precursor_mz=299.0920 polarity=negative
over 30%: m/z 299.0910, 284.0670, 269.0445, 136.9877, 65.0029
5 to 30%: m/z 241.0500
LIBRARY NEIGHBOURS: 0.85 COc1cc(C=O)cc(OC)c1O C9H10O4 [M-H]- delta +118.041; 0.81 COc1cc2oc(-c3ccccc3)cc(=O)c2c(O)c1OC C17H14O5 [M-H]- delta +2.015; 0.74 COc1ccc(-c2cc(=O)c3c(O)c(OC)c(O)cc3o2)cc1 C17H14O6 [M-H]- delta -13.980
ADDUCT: [M-H]-
FORMULA: C17H16O5
FRAGMENTS: 284.0670 C16H12O5-; 269.0445 C15H9O5-; 241.0500 C14H9O4-
RDBE: 10
SMILES: COc1cc(O)c(O)c(OC)c1C(=O)C=Cc1ccccc1
INSTRUMENT: Orbitrap ID-X
COLLISION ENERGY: stepped or merged NCE 20/30/60
